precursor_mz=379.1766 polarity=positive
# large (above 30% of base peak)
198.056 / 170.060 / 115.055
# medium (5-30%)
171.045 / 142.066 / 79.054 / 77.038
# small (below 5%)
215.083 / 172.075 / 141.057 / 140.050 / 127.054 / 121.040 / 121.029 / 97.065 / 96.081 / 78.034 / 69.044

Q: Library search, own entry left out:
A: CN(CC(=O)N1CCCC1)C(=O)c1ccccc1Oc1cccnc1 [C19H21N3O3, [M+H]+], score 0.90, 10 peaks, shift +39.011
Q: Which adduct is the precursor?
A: [M+H]+
Q: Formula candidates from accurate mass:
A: C21H22N4O3 (+0.4 ppm), C16H25F3N4OS (-2.1 ppm), C11H23FN10O2S (-4.5 ppm); 85 CHNOPSFCl formulas within 10 ppm
Q: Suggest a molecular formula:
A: C21H22N4O3
Q: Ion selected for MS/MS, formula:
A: C21H23N4O3+
Q: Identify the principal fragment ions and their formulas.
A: 198.056 C12H8NO2+, 170.060 C11H8NO+, 142.066 C10H8N+
Q: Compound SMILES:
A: O=C(NC1CC(Cn2cccn2)CC1O)c1ccncc1Oc1ccccc1
Q: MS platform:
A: Bruker timsTOF Pro 2
Q: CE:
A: 60 eV
Q: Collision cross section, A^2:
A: 191.6
